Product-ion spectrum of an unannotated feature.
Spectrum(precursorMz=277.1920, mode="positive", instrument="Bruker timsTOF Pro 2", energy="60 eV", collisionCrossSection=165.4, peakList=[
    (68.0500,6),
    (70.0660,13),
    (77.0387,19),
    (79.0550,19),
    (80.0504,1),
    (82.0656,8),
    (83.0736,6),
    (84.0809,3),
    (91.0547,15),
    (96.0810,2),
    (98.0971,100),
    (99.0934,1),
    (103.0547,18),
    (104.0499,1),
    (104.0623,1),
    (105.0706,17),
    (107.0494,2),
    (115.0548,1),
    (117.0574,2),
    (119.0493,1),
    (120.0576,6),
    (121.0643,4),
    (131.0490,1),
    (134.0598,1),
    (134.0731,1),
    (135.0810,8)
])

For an [M+H]+ ion, the uncharged species has mass 277.1920 - 1.0073 = 276.1847 Da.
How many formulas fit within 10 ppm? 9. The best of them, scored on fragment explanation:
C9H24N8S +0.9 ppm, 61%
C16H24N2O2 +3.4 ppm, 100%
C9H21FN8O +9.0 ppm, 67%
C11H22F2N6 -9.7 ppm, 65%
Assigned: C16H24N2O2; ppm error +3.4; rings + double bonds 6.
Subformula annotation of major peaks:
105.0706 C8H9+, loss of C8H16N2O2
103.0547 C8H7+, loss of C8H18N2O2
98.0971 C6H12N+, loss of C10H13NO2
91.0547 C7H7+, loss of C9H18N2O2; benzyl/tropylium
79.0550 C6H7+, loss of C10H18N2O2
77.0387 C6H5+, loss of C10H20N2O2; phenyl
70.0660 C4H8N+, loss of C12H17NO2
Candidate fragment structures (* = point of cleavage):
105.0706 *CCc1cccc(*)c1
103.0547 *CCc1cccc(*)c1
98.0971 *CN(CC)C1CC1
91.0547 *Cc1cccc(*)c1
With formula C16H24N2O2, the structure that explains the spectrum is CCN(CC(=O)NCCc1cccc(OC)c1)C1CC1.
